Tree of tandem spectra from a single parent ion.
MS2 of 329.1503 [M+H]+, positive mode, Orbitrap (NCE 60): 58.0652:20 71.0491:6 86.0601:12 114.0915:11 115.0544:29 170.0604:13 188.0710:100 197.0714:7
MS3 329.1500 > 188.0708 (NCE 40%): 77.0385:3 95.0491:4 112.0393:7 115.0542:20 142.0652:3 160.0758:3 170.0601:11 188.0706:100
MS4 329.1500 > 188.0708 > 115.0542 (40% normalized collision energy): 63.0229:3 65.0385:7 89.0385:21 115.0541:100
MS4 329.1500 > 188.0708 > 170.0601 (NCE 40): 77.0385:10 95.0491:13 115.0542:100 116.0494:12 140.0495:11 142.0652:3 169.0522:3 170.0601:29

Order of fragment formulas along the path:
C18H21N2O4+ -(C7H11NO2)-> C11H10NO2+ -(H2O)-> C11H8NO+
1. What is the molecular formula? C18H20N2O4
2. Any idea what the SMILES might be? O=C(c1cc(Oc2ccccc2)ccn1)N1CCOCC1CCO
